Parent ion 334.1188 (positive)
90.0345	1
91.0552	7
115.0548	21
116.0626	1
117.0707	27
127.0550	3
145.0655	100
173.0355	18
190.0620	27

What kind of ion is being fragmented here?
[M+H]+
Candidate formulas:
C19H15N3O3 (+0.5 ppm), C16H16FN3O4 (-2.9 ppm), C13H16N7O2P (+3.6 ppm), C11H19F4N3O2S (-5.7 ppm), C12H23F3NO2PS (-7.2 ppm); 70 CHNOPSFCl formulas within 10 ppm
Give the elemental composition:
C19H15N3O3
Output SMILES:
CC(NC(=O)c1n[nH]c2ccccc2c1=O)c1cc2ccccc2o1
Instrument:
Bruker timsTOF Pro 2
Which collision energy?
stepped 20/40/60 eV
Collision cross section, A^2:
248.2
